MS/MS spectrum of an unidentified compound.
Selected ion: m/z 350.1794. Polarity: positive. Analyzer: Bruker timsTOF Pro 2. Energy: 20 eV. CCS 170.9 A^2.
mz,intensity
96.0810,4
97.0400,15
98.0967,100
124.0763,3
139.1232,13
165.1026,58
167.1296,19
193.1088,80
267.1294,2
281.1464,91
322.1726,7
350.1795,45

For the [M+H]+ case the neutral comes to 350.1794 - 1.0073 = 349.1721 Da.
Of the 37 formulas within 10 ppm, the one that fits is C17H21F2N5O (+2.0 ppm, RDBE 9).
Fragment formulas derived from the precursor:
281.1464 C15H19F2N2O+, loss of C2H3N3
193.1088 C9H13N4O+, loss of C8H9F2N
167.1296 C8H15N4+, loss of C9H7F2NO
165.1026 C9H13N2O+, loss of C8H9F2N3
98.0967 C6H12N+, loss of C11H10F2N4O
Q: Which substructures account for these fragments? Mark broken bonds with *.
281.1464 *CC1CCN(C(=O)NCCc2ccc(F)c(F)c2)CC1
193.1088 *C(=O)N1CCC(Cn2ccnn2)CC1
167.1296 *N1CCC(Cn2ccnn2)CC1
165.1026 *CCNC(=O)N1CCC(C*)CC1
ID: O=C(NCCc1ccc(F)c(F)c1)N1CCC(Cn2ccnn2)CC1  FORMULA: C17H21F2N5O
Isomers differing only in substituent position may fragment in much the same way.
